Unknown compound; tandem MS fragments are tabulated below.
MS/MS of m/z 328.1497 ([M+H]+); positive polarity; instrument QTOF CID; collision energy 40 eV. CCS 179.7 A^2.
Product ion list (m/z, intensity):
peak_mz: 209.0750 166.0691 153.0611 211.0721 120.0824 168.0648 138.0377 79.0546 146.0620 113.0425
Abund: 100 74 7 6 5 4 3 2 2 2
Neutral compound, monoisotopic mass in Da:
327.1417
Which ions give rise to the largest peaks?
153.0611 C8H11NS+; 138.0377 C7H8NS+; 120.0824 C5H11FNO+
Which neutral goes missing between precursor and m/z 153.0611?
C7H12FN2O2
Which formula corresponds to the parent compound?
C15H22FN3O2S
Identify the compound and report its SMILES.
O=C(NCCc1nc2c(s1)CCCC2)N1CCC(F)(CO)C1
